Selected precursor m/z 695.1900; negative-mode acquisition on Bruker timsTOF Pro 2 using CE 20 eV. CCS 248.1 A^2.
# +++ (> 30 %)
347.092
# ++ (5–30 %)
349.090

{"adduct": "[2M-H]-", "formula": "C16H17ClN4O3", "rdbe": "10"}
